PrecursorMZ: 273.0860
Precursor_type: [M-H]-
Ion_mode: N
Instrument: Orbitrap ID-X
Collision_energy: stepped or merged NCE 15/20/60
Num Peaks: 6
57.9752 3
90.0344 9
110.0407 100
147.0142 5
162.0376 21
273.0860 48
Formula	C15H15FN2S
Smiles	CC(NC(=S)Nc1ccc(F)cc1)c1ccccc1
